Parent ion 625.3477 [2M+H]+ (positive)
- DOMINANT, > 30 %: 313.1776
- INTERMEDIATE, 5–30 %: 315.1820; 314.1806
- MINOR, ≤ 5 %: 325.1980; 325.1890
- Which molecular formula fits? C16H20N6O
- Best-matching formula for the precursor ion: C32H41N12O2+
- Fragment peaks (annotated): 313.1776 C16H21N6O+
- MS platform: Bruker timsTOF Pro 2
- Which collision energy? 20 eV
- CCS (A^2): 237.2
